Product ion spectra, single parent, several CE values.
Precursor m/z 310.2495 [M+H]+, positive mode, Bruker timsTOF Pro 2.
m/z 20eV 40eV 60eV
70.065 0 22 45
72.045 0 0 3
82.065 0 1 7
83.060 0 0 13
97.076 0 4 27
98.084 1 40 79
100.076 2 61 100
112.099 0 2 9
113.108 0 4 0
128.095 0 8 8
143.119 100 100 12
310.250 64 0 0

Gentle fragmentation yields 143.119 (C7H15N2O+) as the main ion, while stronger fragmentation makes 100.076 (C5H10NO+) the main ion.
fragments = 143.119 C7H15N2O+, 100.076 C5H10NO+, 98.084 C5H10N2+, 97.076 C5H9N2+, 83.060 C4H7N2+, 70.065 C4H8N+
formula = C17H31N3O2
smiles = C(O)CN1CCN(CC(=O)N(CCC)C2=CCCCC2)CC1
